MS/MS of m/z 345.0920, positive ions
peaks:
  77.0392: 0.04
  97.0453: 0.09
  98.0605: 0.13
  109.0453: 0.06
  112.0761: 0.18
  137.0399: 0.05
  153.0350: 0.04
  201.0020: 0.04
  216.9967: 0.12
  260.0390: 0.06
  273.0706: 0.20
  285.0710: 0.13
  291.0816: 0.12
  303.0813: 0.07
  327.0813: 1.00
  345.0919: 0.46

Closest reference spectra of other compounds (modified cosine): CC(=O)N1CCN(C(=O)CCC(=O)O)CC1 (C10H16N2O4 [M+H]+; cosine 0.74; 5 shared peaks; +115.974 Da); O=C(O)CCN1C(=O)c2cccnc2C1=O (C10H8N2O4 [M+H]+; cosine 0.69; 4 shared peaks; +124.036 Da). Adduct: [M+H]+. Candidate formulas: C14H17FN2O5S (+1.5 ppm), C10H16F3N4O4P (-4.1 ppm), C18H9FN6O (+7.4 ppm), C7H17F4N4O5P (-7.4 ppm), C11H21FN2O5S2 (-8.3 ppm); 104 CHNOPSFCl formulas within 10 ppm. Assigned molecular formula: C14H17FN2O5S. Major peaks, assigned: 327.0813 C14H16FN2O4S+; 291.0816 C11H16FN2O4S+; 285.0710 C12H14FN2O3S+; 273.0706 C11H14FN2O3S+; 216.9967 C8H6FO4S+; 112.0761 C6H10NO+; 98.0605 C5H8NO+; 97.0453 C6H6F+. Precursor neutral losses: H2O (water) to 327.0813. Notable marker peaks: 109.0453 = fluorobenzyl. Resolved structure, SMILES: Cc1cc(C(=O)O)c(F)c(S(=O)(=O)N2CCC(=O)N(C)CC2)c1. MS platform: Bruker timsTOF Pro 2. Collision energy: stepped 20/40/60 eV. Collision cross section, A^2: 168.1.
